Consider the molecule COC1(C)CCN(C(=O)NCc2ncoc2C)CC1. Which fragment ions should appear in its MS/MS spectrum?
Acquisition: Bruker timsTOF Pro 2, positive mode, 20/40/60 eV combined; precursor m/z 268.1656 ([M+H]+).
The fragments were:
70.0658 6
79.0550 5
81.0705 6
82.0660 23
88.0401 22
96.0451 83
96.0814 5
98.0970 57
113.0715 14
114.0555 7
124.0762 8
130.1231 22
139.0506 39
141.1026 47
156.1024 100
168.0773 7
173.1286 8
193.1335 5
236.1398 53
268.1664 24
CCS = 163.9
